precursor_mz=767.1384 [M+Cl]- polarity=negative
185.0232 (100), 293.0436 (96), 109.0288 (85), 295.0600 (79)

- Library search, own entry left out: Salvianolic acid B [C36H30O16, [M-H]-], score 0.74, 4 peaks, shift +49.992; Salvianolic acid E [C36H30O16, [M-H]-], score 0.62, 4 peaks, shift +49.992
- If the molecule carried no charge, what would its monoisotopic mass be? 732.1690
- Assigned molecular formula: C37H32O16
- Annotated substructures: carboxylic acid; ester; phenol; methoxy; benzene ring
- Connectivity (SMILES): COC(=O)C(Cc1ccc(O)c(O)c1)OC(=O)C=Cc1ccc(O)c2c1C(C(=O)OC(Cc1ccc(O)c(O)c1)C(=O)O)C(c1ccc(O)c(O)c1)O2
- Best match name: 9'-Methyl lithospermate B
- Which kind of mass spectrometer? Orbitrap ID-X
- Collision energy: 60% (normalized)
